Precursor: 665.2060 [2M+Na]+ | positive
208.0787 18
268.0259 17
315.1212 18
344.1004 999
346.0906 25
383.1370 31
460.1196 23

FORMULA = C14H19N5S2
NAME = N-cyclopropyl-1-[2-(methylsulfanyl)-[1,3]thiazolo[4,5-d]pyrimidin-7-yl]piperidin-4-amine
SMILES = CSc1nc2ncnc(N3CCC(NC4CC4)CC3)c2s1
INSTRUMENT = Bruker timsTOF Pro 2
COLLISION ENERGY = 20/40/60 eV combined
CCS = 278.2
